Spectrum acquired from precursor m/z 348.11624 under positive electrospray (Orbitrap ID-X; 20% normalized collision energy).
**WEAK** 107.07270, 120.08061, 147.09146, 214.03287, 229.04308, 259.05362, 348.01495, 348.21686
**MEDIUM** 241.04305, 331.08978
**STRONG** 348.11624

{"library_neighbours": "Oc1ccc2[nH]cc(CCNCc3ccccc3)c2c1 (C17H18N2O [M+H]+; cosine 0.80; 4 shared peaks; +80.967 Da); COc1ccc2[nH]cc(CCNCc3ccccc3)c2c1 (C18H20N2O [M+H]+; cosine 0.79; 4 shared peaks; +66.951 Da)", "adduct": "[M+H]+", "neutral_mass": "347.1092", "candidate_formulas": "C13H27Cl2NO3S (+0.3 ppm), C20H17N3OS (-0.8 ppm), C12H16ClF2N7O (+4.8 ppm); 41 CHNOPSFCl formulas within 5 ppm", "formula": "C20H17N3OS", "fragments": "331.08978 C20H15N2OS+, 241.04305 C13H9N2OS+, 120.08061 C8H10N+", "neutral_losses": "H3N (ammonia) to 331.08978", "groups": "aniline nitrogen; benzene ring; thiophene; pyrimidine", "smiles": "Cc1cccc(NCc2nc3scc(-c4ccccc4)c3c(=O)[nH]2)c1"}
